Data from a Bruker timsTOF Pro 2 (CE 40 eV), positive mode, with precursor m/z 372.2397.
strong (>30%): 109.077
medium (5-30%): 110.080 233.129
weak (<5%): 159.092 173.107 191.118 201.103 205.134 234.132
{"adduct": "[M+H]+", "neutral_mass": "371.2321", "fragments": "233.129 C13H17N2O2+, 201.103 C12H13N2O+, 191.118 C11H15N2O+, 109.077 C6H9N2+", "formula": "C20H29N5O2", "smiles": "COCCn1nccc1C12CCC(C1)C2C(=O)N(C)Cc1cnn(C)c1C"}
